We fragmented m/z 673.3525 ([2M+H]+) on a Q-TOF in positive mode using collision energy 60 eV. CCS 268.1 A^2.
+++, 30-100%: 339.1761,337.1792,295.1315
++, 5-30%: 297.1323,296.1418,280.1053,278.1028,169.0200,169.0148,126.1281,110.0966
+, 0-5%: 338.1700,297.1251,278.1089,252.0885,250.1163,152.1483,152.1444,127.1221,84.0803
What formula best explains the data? C17H25ClN4O
Determine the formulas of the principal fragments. 337.1792 C17H26ClN4O+, 295.1315 C14H20ClN4O+, 126.1281 C8H16N+, 110.0966 C7H12N+
Q: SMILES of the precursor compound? CC(C)N1C2CCC1CN(C(=O)c1[nH]nc(C3CC3)c1Cl)CC2
What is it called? 3-(4-chloro-3-cyclopropyl-1H-pyrazole-5-carbonyl)-9-(propan-2-yl)-3,9-diazabicyclo[4.2.1]nonane
